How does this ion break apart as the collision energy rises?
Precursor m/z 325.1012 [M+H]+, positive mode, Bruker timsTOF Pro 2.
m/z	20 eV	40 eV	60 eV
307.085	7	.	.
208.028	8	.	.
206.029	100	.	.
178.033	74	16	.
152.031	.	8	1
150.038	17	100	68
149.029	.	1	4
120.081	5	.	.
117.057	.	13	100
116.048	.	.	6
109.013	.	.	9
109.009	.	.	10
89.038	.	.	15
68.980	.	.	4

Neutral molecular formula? C15H17FN2O3S. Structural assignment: N1(C(=O)CN2C(=O)CSc3ccccc32)CC(F)CC1CO. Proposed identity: 4-{2-[(2S,4S)-4-fluoro-2-(hydroxymethyl)pyrrolidin-1-yl]-2-oxoethyl}-3,4-dihydro-2H-1,4-benzothiazin-3-one.
